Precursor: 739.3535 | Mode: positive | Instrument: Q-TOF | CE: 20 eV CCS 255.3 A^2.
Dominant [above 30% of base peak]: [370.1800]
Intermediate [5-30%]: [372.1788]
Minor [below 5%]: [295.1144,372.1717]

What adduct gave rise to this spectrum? [2M+H]+
What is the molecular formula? C17H27N3O4S
